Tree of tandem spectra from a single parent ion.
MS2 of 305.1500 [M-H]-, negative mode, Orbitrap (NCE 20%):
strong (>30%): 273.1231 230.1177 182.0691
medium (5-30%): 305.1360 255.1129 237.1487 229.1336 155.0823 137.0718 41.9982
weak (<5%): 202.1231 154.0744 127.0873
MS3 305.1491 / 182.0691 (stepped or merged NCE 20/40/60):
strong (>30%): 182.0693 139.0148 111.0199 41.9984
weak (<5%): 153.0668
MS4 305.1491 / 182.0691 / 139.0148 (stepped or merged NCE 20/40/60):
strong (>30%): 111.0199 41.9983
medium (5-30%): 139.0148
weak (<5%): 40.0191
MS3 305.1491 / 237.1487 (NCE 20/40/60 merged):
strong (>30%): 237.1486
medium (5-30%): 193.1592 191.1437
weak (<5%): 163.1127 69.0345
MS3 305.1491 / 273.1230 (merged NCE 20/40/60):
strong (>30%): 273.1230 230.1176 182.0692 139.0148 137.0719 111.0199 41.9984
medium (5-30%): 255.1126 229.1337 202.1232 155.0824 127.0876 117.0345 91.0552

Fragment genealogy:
C16H21N2O4-, minus C8H11O gives C8H10N2O3-, minus C3H7 gives C5H3N2O3-
C16H21N2O4-, minus CH4O gives C15H17N2O3-
Assigned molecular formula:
C16H22N2O4
Class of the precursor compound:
Amino acids, peptides, and analogues
Annotation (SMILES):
COC1(CC(C)C)NC(=O)C(O)(Cc2ccccc2)NC1=O
Best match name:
Diatretol
Which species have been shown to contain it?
Lepista sordida, Clitocybe diatreta
